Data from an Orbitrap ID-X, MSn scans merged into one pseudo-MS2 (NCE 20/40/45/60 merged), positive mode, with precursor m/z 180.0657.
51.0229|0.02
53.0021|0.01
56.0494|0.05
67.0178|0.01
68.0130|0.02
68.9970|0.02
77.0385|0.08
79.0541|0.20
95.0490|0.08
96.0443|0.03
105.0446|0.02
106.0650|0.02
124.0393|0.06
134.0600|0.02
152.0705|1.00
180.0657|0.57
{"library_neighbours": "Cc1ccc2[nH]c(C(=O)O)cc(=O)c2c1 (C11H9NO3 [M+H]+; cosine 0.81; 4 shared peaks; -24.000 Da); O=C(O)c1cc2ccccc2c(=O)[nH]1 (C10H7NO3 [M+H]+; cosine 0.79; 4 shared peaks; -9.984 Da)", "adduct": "[M+H]+", "candidate_formulas": "C9H9NO3 (+1.0 ppm), C7H11F2NS (+2.2 ppm)", "formula": "C9H9NO3", "precursor_ion": "C9H10NO3+", "fragments": "152.0705 C8H10NO2+; 124.0393 C6H6NO2+; 96.0443 C5H6NO+", "neutral_losses": "CO (carbon monoxide) to 152.0705", "smiles": "O=C(O)c1cc2c(cn1)OCCC2"}
